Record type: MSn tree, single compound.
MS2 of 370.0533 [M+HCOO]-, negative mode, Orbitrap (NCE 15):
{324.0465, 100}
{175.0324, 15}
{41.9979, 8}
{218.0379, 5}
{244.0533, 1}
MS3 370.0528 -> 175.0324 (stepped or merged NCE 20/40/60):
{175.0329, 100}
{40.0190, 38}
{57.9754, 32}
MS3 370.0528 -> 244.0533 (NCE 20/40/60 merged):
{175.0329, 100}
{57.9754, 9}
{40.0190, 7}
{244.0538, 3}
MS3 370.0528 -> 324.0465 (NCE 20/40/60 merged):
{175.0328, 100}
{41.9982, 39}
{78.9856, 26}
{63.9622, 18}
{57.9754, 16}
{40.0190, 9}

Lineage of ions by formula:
C14H16N3O5S2- -(C5H9NO5S)-> C9H7N2S-
C14H16N3O5S2- -(C2H6O4S)-> C12H10N3OS-
C14H16N3O5S2- -(CH2O2)-> C13H14N3O3S2-
What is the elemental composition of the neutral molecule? C13H15N3O3S2
Predicted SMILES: CS(=O)(=O)CCNC(=O)Nc1cc(-c2ccccc2)ns1
